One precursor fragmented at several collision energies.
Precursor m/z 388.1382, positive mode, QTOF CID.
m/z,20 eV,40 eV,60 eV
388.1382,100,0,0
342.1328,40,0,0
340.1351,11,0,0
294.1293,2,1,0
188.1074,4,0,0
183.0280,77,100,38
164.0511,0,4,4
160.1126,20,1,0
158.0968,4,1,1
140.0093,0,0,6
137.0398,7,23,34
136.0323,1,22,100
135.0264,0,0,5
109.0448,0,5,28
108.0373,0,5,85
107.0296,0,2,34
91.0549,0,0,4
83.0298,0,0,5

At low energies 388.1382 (C21H23FNO3S+) dominates the spectrum; 136.0323 (C8H5FO+) does so at high energies.
Question: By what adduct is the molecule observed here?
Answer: [M+H]+
Question: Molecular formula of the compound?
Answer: C21H22FNO3S
Question: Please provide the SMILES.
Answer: c1cccc(C2(C(=O)O)CCN(C(=O)c3ccc(F)c(CSC)c3)CC2)c1
